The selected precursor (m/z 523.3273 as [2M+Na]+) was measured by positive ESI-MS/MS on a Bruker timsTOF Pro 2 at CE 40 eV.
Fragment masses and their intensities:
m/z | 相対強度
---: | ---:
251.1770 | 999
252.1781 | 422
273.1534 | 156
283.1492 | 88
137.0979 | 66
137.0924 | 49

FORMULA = C14H22N2O2
PRECURSOR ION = C28H44N4NaO4+
FRAGMENTS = 137.0979 C9H13O+
SMILES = CN(C(=O)C1=CCC(C)(C)CC1)C1CCNC1=O
